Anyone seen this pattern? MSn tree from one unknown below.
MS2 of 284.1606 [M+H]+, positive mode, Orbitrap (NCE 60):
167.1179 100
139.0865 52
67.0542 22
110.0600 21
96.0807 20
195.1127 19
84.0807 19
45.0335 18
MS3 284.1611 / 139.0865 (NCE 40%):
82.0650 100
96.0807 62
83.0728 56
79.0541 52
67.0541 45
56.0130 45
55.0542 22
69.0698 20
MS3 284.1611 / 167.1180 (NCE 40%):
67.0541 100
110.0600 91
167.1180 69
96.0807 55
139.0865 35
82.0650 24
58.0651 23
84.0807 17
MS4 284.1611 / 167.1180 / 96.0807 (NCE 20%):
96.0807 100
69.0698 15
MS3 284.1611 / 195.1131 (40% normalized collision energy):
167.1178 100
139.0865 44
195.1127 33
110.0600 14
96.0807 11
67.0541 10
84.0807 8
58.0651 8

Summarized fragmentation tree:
C13H22N3O4+, minus C6H11NO3 gives C7H11N2O+
C13H22N3O4+, minus C4H7NO3 gives C9H15N2O+, minus C3H5NO gives C6H10N+
C13H22N3O4+, minus C3H7NO2 gives C10H15N2O2+
FORMULA	C13H21N3O4
SMILES	COCC(=O)NCCCN1C(=O)NC2(CCCC2)C1=O
